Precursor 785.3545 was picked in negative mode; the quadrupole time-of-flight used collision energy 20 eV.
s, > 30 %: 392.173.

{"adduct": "[2M-H]-", "formula": "C21H23N5O3"}
